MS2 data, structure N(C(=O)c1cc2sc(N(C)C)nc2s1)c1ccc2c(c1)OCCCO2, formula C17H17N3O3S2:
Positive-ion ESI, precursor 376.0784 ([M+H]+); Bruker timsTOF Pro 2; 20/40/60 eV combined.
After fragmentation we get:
# W [below 5%]
112.952 139.033 169.997 196.984
# M [5-30%]
88.022 185.021
# S [above 30% of base peak]
183.005 211.000 376.080
